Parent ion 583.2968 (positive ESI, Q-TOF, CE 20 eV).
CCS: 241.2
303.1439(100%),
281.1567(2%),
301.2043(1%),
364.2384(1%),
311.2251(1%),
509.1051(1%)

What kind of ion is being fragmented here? [2M+Na]+. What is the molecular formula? C13H20N4O3. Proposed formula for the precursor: C26H40N8NaO6+. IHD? 6.
